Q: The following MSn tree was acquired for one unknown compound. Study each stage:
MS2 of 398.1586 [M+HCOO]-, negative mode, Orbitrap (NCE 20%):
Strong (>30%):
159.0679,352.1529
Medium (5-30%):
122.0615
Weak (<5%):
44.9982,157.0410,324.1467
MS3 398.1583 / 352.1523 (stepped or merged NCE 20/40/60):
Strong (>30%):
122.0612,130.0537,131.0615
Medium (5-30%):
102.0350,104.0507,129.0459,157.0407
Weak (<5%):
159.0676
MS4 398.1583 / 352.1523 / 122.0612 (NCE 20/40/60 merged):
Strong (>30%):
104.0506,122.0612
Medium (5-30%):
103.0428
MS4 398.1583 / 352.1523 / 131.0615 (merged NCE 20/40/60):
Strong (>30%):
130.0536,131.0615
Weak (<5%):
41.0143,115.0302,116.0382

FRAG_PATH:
C18H20N7O4-, minus CH2O2 gives C17H18N7O2-, minus C10H10N6O gives C7H8NO-
C18H20N7O4-, minus CH2O2 gives C17H18N7O2-, minus C9H11N5O2 gives C8H7N2-
Give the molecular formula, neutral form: C17H19N7O2. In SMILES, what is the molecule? n1ncn(-c2ccc(CC(=O)Nc3cnn(CC4CCCO4)c3)cc2)n1.
